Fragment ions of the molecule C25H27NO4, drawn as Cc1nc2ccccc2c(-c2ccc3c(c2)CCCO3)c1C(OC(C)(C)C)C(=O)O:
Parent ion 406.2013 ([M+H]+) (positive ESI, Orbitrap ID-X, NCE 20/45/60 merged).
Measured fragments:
#Product m/z	rel_int %	assignment
172.075	3	C11H10NO+
217.089	4	C16H11N+
222.091	4
232.112	7	C17H14N+
260.107	34	C18H14NO+
276.102	14	C18H14NO2+
287.131	5	C20H17NO+
288.139	17	C20H18NO+
304.134	100	C20H18NO2+
306.149	3	C20H20NO2+
350.139	53	C21H20NO4+
406.202	78	C25H28NO4+
